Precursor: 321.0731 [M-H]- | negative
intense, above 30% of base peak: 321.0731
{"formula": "C20H12F2O2", "instrument": "Orbitrap ID-X", "collision_energy": "20% (normalized)"}
